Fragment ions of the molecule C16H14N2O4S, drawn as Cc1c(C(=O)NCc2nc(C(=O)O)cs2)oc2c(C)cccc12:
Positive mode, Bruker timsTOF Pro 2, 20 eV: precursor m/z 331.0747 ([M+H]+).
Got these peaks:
Small (below 5%) | 141.997; 166.992; 295.055
Medium (5-30%) | 185.003; 313.064; 331.075
Large (above 30% of base peak) | 173.060
